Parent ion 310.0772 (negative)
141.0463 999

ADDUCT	[M-H]-
FORMULA	C15H13N5OS
GROUPS	thioether; benzene ring; indole; pyrazole
SMILES	n1nc(SCCn2cccn2)oc1-c1c[nH]c2ccccc12
INSTRUMENT	Bruker timsTOF Pro 2
COLLISION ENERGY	60 eV
CCS	246.7
